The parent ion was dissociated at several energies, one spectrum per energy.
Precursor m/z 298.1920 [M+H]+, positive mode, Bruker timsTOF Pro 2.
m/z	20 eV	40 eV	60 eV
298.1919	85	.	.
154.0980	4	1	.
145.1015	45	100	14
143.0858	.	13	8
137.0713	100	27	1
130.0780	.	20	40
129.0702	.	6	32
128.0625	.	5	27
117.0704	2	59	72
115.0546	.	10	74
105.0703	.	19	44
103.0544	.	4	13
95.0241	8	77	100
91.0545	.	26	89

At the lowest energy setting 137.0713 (C7H9N2O+) is the base peak; at the highest, 95.0241 (C4H3N2O+) is.
For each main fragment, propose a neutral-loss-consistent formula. 145.1015 C11H13+, 143.0858 C11H11+, 137.0713 C7H9N2O+, 130.0780 C10H10+, 129.0702 C10H9+, 128.0625 C10H8+, 117.0704 C9H9+, 115.0546 C9H7+
Proposed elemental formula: C18H23N3O
Structure, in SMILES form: CC(C)n1cc(C(=O)NCC2CCCc3ccccc32)cn1
